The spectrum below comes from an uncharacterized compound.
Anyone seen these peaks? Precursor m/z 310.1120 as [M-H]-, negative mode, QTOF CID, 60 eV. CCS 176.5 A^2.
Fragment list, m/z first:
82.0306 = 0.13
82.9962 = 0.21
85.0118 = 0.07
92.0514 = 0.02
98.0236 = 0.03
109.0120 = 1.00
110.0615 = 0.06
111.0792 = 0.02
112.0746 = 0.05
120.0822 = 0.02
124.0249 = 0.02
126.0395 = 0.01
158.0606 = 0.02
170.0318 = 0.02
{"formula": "C15H21NO4S", "smiles": "CC1CCC(CCC(=O)NC(CC(=O)O)c2cccs2)O1", "name": "3-[3-(5-methyloxolan-2-yl)propanamido]-3-(thiophen-2-yl)propanoic acid"}
